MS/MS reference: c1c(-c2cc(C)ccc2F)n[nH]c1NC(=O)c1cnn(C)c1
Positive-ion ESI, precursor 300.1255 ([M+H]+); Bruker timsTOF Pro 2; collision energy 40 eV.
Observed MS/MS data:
Big peaks [> 30 %]:
282.115 [C15H13FN5+],109.040 [C5H5N2O+]
Mid-size peaks [5–30 %]:
218.073 [C11H9FN3O+],148.060,147.061,146.053,83.061 [C4H7N2+]
Small peaks [≤ 5 %]:
192.093 [C10H11FN3+],183.043 [C10H5N3O+],175.067 [C10H8FN2+],171.056,150.072,127.054
